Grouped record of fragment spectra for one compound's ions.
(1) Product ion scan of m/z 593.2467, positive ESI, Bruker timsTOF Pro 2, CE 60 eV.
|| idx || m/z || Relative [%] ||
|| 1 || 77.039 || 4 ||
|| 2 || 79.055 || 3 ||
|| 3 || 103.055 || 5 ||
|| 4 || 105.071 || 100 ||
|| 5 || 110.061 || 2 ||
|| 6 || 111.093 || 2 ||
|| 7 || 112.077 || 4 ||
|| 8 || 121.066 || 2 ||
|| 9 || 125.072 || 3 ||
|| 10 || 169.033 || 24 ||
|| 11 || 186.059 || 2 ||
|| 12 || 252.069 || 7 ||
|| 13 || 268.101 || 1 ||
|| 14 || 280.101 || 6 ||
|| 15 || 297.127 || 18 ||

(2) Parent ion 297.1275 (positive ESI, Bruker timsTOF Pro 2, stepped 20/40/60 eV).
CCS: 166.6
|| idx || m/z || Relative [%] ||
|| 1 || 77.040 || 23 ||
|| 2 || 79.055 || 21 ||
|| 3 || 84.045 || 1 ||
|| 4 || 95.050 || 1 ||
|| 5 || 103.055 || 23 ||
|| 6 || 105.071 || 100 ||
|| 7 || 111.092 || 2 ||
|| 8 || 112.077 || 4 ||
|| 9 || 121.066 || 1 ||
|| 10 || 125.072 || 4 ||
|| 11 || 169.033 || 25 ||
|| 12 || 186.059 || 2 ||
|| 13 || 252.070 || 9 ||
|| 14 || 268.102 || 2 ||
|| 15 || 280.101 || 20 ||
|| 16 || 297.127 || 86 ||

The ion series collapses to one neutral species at 296.1197 from 593.2467 as [2M+H]+, 296.1202 from 297.1275 as [M+H]+.
What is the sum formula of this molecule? C14H20N2O3S
Interpreted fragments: from the [M+H]+ precursor, 169.033 C8H9O2S+, 105.071 C8H9+, 103.055 C8H7+, 79.055 C6H7+, 77.040 C6H5+
Enter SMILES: CCc1ccccc1S(=O)(=O)NC1CCNC(=O)CC1
